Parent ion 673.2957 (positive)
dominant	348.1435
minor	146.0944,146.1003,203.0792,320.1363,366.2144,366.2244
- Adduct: [2M+Na]+
- Top-ranked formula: C17H19N5O2
- Structural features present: benzene ring
- Canonical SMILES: CCC1(Cn2cc(-c3nc(-c4ccc(C)cc4)no3)nn2)COC1
- Instrument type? Bruker timsTOF Pro 2
- Energy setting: 40 eV
- CCS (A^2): 263.2
